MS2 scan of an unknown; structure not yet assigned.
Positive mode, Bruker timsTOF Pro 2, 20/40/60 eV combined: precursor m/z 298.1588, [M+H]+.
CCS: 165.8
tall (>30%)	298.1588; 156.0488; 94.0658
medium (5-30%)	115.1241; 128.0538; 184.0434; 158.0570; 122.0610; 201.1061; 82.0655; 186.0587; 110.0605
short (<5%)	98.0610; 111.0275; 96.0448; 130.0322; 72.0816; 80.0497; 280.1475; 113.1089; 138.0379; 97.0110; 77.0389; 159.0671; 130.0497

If [M+H]+ is correct, the neutral compound is 298.1588 - 1.0073 = 297.1515 Da.
Formula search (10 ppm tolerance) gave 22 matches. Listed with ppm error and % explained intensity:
C12H17F2N7 +0.6 ppm, 75%
C14H23N3O2S +1.4 ppm, 94%
C9H18F3N7O -3.3 ppm, 68%
C9H24ClN7S +4.3 ppm, 67%
C11H21F2N3O4 +5.1 ppm, 68%
Evidence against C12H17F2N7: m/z 128.0538 is matched only by C6H10NS+ from C14H23N3O2S.
The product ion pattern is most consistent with C14H23N3O2S (mass error +1.4 ppm, RDBE 5).
Can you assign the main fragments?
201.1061 C9H17N2OS+, loss of C5H7NO
184.0434 C8H10NO2S+, loss of C6H14N2
156.0488 C7H10NOS+, loss of C7H14N2O
128.0538 C6H10NS+, loss of C8H14N2O2
122.0610 C7H8NO+, loss of C7H16N2OS
115.1241 C6H15N2+, loss of C8H9NO2S
94.0658 C6H8N+, loss of C8H16N2O2S
Structure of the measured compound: 3-(2,4-dimethylpiperazine-1-carbonyl)-7a-methyl-hexahydropyrrolo[2,1-b][1,3]thiazol-5-one, C14H23N3O2S, CC1CN(C)CCN1C(=O)C1CSC2(C)CCC(=O)N12.
